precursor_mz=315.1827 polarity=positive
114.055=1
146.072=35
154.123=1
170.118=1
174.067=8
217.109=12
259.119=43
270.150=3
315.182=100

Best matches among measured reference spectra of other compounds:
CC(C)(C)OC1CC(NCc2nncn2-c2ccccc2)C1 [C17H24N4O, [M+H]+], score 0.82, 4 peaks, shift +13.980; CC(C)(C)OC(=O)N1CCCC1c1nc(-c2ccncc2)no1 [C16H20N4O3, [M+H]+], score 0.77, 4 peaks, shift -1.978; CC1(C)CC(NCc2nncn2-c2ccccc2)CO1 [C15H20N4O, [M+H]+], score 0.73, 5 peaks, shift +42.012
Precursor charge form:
[M+H]+
Formula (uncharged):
C17H22N4O2
What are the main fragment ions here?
259.119 C13H15N4O2+; 217.109 C11H13N4O+; 174.067 C9H8N3O+; 146.072 C8H8N3+
Give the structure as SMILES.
Cc1cnc2c(cnn2CC(=O)N2CCOCC2CC2CC2)c1
Which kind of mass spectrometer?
Bruker timsTOF Pro 2
CE:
20 eV
CCS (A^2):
174.8
